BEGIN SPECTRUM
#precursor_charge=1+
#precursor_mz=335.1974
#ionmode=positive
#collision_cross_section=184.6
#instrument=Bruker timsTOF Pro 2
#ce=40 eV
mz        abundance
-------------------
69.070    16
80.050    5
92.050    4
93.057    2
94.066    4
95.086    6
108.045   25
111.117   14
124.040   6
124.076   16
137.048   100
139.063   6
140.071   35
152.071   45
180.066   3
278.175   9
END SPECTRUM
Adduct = [M+H]+
Formula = C18H26N2O4
Fragments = 152.071 C8H10NO2+; 140.071 C7H10NO2+; 137.048 C7H7NO2+; 124.076 C7H10NO+; 108.045 C6H6NO+
Smiles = COc1ccc(NC(=O)CC2CCCC(C)C2)cc1OCC(N)=O
Name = 2-{2-methoxy-5-[2-(3-methylcyclohexyl)acetamido]phenoxy}acetamide
